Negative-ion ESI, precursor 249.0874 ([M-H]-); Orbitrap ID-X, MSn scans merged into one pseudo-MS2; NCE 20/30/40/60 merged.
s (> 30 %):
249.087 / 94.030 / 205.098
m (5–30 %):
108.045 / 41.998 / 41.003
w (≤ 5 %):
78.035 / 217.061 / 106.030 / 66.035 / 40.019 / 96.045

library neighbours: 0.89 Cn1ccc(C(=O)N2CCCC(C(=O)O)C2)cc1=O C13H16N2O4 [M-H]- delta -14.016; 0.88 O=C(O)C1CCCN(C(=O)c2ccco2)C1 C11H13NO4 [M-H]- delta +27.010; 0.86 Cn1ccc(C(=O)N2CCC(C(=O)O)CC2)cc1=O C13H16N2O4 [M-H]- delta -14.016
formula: C12H14N2O4
smiles: COc1ncccc1C(=O)N1CCC(C(=O)O)C1
